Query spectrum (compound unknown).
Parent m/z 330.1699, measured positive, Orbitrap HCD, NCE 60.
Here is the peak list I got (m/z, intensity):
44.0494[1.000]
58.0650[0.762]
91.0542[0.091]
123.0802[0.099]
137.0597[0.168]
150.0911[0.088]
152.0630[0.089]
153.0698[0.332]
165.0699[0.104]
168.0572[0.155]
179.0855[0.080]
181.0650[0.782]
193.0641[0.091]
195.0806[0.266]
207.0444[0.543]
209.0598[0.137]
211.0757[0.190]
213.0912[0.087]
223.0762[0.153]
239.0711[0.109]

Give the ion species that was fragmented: [M+H]+
State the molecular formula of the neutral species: C19H23NO4
Top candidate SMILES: C1CC23CC(=O)C(OC)=CC2C(Cc2ccc(OC)c(O)c23)N1C
Identity: Sinomenine
Known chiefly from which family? Menispermaceae
